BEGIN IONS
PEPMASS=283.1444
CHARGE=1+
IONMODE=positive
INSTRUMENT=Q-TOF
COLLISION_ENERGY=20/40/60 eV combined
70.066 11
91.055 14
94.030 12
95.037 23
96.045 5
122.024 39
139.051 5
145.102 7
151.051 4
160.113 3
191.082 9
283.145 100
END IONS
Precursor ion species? [M+H]+. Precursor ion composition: C17H19N2O2+. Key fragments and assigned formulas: 122.024 C6H4NO2+, 95.037 C5H5NO+, 91.055 C7H7+. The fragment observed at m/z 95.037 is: C5H5NO+. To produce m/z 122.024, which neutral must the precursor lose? C11H15N. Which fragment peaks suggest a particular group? 91.055 = benzyl/tropylium; 70.066 = pyrrolinium (proline/pyrrolidine immonium). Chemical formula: C17H18N2O2. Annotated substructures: amide, benzene ring, pyridine, pyrrolidine. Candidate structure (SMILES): O=C(c1cc[nH]c(=O)c1)N1CCCC1Cc1ccccc1.
